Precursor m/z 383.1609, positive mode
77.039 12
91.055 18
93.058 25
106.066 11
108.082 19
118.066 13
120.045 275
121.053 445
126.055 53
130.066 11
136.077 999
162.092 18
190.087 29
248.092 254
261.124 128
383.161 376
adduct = [M+H]+
neutral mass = 382.1529
candidate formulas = C21H22N2O5 (+2.0 ppm), C13H23F5N2O5 (+2.4 ppm), C12H27N6O4PS (-4.2 ppm), C15H20F2N8S (+9.6 ppm); 109 CHNOPSFCl formulas within 10 ppm
formula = C21H22N2O5
fragments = 261.124 C14H17N2O3+, 248.092 C13H14NO4+, 136.077 C8H10NO+, 121.053 C7H7NO+, 120.045 C7H6NO+
rdbe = 12
smiles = COc1ccccc1N1CC(C(=O)N2CCOc3cc(O)ccc3C2)CC1=O
instrument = Bruker timsTOF Pro 2
collision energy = 20/40/60 eV combined
ccs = 186.9
